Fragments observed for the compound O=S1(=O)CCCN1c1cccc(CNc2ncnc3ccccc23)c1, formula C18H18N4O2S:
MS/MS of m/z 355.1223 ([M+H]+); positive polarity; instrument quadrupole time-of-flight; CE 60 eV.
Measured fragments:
INTENSE (>30%):
91.055 [C7H7+]	118.066 [C8H8N+]
MODERATE (5-30%):
117.057 [C8H7N+]	128.062 [C10H8+]	130.065 [C9H8N+]	131.073 [C9H9N+]	210.059 [C10H12NO2S+]
FAINT (<5%):
65.039	77.039 [C6H5+]	117.070 [C9H9+]	129.070 [C10H9+]	144.081 [C10H10N+]
